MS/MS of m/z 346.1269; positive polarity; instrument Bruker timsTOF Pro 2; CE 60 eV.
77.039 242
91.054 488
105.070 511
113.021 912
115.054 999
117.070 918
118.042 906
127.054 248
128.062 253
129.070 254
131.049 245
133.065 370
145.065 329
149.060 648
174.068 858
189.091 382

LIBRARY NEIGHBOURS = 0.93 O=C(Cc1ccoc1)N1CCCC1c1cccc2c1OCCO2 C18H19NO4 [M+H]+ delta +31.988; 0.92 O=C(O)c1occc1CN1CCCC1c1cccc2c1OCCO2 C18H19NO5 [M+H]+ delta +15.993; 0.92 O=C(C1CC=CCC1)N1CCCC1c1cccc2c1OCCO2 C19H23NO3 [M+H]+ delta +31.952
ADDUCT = [M+H]+
FORMULA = C16H18F3NO4
PRECURSOR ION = C16H19F3NO4+
FRAGMENTS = 174.068 C11H10O2+, 118.042 C8H6O+, 117.070 C9H9+, 115.054 C9H7+, 113.021 C3H4F3O+
DIAGNOSTIC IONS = 91.054 = benzyl/tropylium
SMILES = O=C(COCC(F)(F)F)N1CCCC1c1cccc2c1OCCO2
NAME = 1-[2-(2,3-dihydro-1,4-benzodioxin-5-yl)pyrrolidin-1-yl]-2-(2,2,2-trifluoroethoxy)ethan-1-one
